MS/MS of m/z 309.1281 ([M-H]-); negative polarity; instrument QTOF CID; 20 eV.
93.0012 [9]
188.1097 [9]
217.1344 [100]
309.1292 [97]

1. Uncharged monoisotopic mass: 310.1351
2. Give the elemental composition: C15H22N2O3S
3. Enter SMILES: CCS(=O)(=O)N1CCC(NC(=O)c2cccc(C)c2)CC1
4. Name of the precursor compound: N-[1-(ethanesulfonyl)piperidin-4-yl]-3-methylbenzamide
